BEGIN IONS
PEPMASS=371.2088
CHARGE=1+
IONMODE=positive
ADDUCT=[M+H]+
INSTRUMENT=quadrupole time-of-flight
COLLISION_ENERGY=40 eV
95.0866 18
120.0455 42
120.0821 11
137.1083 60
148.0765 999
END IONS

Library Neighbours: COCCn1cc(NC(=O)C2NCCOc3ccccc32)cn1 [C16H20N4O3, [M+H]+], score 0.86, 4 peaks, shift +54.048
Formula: C20H26N4O3
Fragments: 148.0765 C9H10NO+, 137.1083 C8H13N2+, 120.0455 C7H6NO+
Smiles: Cc1nc(C2(NC(=O)CN3CCOc4ccccc43)CCCCCC2)no1
